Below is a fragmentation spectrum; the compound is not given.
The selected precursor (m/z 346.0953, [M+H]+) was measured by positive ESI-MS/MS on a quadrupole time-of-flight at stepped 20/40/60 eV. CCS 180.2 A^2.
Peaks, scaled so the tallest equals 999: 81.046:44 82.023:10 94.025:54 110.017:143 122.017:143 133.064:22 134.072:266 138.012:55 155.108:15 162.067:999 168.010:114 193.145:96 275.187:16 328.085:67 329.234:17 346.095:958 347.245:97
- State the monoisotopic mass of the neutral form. 345.0873
- Which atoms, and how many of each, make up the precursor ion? C15H13FN5O4+
- Formula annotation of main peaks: 328.085 C15H11FN5O3+; 168.010 C7H3FNO3+
- Best-fit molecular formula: C15H12FN5O4
- SMILES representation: C(CNC(=O)c1ccc([N+](=O)[O-])cc1F)c1nnc(-c2ccco2)[nH]1
